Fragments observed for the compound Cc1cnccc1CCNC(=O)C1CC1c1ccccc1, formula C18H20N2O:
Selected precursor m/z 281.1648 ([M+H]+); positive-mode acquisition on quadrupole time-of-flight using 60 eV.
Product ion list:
120.082 100 C8H10N+
118.066 12 C8H8N+
77.040 12 C6H5+
92.051 9 C6H6N+
91.055 7 C7H7+
104.050 5 C7H6N+
105.058 5 C7H7N+
127.055 4 C10H7+
115.055 2 C9H7+
80.051 2 C5H6N+
CCS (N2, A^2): 171.5
